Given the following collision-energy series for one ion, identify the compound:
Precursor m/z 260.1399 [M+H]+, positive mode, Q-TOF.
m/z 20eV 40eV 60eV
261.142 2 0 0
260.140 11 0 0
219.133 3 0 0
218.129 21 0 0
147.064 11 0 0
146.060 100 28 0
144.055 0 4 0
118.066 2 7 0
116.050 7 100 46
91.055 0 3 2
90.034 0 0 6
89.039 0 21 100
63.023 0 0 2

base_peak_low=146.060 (C9H8NO+); base_peak_high=89.039 (C7H5+)
{"fragments": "218.129 C12H16N3O+; 146.060 C9H8NO+; 116.050 C8H6N+; 89.039 C7H5+", "formula": "C14H17N3O2", "smiles": "COc1ccc(C#N)cc1CN1CCNC(=O)CC1"}
